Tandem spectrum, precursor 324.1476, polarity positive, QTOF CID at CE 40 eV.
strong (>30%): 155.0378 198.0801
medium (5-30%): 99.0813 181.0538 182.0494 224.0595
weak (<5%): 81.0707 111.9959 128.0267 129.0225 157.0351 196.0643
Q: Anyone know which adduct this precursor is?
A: [M+H]+
Q: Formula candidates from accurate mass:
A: C16H22ClN3O2 (+0.8 ppm), C13H23ClFN3O3 (-2.7 ppm), C14H18FN5O3 (+3.0 ppm), C9H16F3N9O (-8.3 ppm), C19H18FN3O (-9.5 ppm); 35 CHNOPSFCl formulas within 10 ppm
Q: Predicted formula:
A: C16H22ClN3O2
Q: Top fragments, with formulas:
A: 224.0595 C10H11ClN3O+, 198.0801 C9H13ClN3+, 182.0494 C8H9ClN3+, 181.0538 C9H10ClN2+, 155.0378 C7H8ClN2+, 99.0813 C6H11O+, 81.0707 C6H9+
Q: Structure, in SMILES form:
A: CC1OCCCC1C(=O)N1CCN(c2ncccc2Cl)CC1
